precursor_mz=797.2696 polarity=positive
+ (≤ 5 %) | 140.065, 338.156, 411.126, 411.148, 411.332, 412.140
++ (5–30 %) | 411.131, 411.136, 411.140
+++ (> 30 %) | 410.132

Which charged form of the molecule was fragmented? [2M+Na]+
Elemental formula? C20H19F2N3O3
Suggested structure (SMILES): CCN(CCN1C(=O)c2ccccc2C1=O)CC(=O)Nc1c(F)cccc1F
Which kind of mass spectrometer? Bruker timsTOF Pro 2
Collision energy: 40 eV
CCS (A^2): 266.3
